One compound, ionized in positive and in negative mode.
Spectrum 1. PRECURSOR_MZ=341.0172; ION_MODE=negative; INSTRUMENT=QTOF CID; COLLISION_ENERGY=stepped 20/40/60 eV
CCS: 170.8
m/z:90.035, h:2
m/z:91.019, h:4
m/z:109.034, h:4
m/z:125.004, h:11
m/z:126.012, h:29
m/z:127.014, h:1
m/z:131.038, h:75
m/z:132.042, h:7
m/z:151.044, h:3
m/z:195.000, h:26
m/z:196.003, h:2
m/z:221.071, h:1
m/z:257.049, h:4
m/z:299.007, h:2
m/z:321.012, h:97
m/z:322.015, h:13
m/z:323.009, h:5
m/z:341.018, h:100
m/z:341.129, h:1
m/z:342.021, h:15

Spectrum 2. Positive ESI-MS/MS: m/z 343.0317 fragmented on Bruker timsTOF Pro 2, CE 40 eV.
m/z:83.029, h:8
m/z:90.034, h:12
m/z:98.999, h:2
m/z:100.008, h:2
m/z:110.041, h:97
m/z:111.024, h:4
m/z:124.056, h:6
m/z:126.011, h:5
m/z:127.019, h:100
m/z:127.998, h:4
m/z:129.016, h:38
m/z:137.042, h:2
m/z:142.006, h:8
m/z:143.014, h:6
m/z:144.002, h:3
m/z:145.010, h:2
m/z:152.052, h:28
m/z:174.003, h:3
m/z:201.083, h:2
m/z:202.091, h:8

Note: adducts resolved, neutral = 342.0245 from 341.0172 as [M-H]-; 342.0244 from 343.0317 as [M+H]+.
Anyone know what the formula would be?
C14H12ClFN2O3S
Major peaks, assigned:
from the [M+H]+ precursor, 152.052 C8H7FNO+, 127.998 C5H3FNS+, 124.056 C7H7FN+, 110.041 C6H5FN+, 90.034 C6H4N+
Which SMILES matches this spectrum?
CC(=O)Nc1cc(S(=O)(=O)Nc2cccc(Cl)c2)ccc1F
Assigned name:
N-{5-[(3-chlorophenyl)sulfamoyl]-2-fluorophenyl}acetamide
